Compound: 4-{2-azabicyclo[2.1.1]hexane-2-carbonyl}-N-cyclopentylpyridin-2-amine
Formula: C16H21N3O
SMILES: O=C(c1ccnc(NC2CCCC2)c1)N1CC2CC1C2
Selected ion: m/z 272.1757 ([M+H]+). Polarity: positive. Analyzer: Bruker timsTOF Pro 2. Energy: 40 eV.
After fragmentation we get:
strong (>30%): 109.077 121.040 [C6H5N2O+] 134.072 [C7H8N3+] 176.119 [C10H14N3+]
medium (5-30%): 94.053 [C5H6N2+] 162.116 [C10H14N2+] 204.114 [C11H14N3O+] 244.181 [C15H22N3+]
CCS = 172.6
